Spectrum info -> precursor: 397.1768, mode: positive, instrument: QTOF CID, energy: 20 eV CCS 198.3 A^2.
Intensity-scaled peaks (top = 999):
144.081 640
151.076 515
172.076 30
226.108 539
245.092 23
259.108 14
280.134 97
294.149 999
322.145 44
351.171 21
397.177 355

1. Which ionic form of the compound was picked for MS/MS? [M+H]+
2. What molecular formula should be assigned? C22H24N2O5
3. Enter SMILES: COc1cc(CN(CC(=O)O)C(=O)Cc2c[nH]c3cccc(C)c23)cc(OC)c1
